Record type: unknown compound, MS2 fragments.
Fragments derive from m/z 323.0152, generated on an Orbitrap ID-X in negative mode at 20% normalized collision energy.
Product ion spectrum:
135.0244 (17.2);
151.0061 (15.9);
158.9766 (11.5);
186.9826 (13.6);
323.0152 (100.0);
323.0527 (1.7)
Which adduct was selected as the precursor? [M-H]-. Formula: C15H11Cl2FN2O. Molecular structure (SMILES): O=C(Cc1ccc(F)cc1)NN=Cc1ccc(Cl)cc1Cl. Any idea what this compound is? N'-(2,4-dichlorobenzylidene)-2-(4-fluorophenyl)acetohydrazide.
